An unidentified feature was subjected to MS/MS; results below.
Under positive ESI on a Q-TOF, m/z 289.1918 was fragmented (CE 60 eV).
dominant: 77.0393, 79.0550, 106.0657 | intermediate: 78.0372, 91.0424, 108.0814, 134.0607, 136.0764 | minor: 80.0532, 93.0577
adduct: [M+H]+
formula: C17H24N2O2
name: 3-[3-(cyclopropylmethoxy)piperidine-1-carbonyl]-2,6-dimethylpyridine
smiles: Cc1ccc(C(=O)N2CCCC(OCC3CC3)C2)c(C)n1
